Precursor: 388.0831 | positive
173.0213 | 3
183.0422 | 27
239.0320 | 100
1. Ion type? [M+H]+
2. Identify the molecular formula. C17H16F3NO4S
3. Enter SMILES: CN(C(=O)c1ccc(-c2cccc(C(F)(F)F)c2)o1)C1CCS(=O)(=O)C1
4. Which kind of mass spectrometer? Bruker timsTOF Pro 2
5. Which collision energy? 40 eV
6. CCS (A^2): 188.5
